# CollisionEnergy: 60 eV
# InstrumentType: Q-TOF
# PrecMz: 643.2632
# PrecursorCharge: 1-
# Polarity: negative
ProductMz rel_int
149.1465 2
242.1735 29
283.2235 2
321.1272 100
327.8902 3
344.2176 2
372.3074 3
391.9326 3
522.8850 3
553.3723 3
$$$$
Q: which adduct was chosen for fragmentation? [2M-H]-
State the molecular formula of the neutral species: C16H22N2O3S
